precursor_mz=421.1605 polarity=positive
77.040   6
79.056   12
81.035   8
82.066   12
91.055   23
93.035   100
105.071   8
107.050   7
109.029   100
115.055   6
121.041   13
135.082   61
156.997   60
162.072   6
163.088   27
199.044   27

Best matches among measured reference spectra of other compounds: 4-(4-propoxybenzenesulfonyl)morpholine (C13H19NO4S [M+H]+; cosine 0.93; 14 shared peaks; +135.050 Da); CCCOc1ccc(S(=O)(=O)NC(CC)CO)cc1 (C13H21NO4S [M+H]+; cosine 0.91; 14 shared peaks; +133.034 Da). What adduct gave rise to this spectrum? [M+H]+. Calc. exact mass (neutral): 420.1519. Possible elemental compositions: C15H25ClN6O6 (+1.9 ppm), C21H25FN2O4S (+3.1 ppm), C20H28F3O2PS (+7.7 ppm); 191 CHNOPSFCl formulas within 10 ppm. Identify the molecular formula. C21H25FN2O4S. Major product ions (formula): 162.072 C10H9FN+; 115.055 C9H7+; 82.066 C5H8N+. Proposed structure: c1cc(F)ccc1NC(=O)C1CCN(S(=O)(=O)c2ccc(OCCC)cc2)CC1. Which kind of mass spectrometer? Bruker timsTOF Pro 2. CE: 60 eV. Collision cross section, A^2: 202.8.
